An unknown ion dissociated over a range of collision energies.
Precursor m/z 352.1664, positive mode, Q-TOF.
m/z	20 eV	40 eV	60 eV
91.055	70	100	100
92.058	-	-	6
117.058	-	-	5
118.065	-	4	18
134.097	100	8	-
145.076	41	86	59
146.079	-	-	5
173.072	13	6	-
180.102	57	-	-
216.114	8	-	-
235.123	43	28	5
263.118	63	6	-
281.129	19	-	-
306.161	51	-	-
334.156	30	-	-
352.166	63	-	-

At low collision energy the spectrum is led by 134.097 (C9H12N+); at high energy, 91.055 (C7H7+) takes over.
ADDUCT: [M+H]+
FRAGMENTS: 334.156 C20H20N3O2+; 306.161 C19H20N3O+; 263.118 C17H15N2O+; 180.102 C10H14NO2+; 173.072 C10H9N2O+; 145.076 C9H9N2+; 134.097 C9H12N+; 118.065 C8H8N+
FORMULA: C20H21N3O3
SMILES: c1ccc(CN(C(=O)Cc2nn(C)c3ccccc23)C(C)C(=O)O)cc1
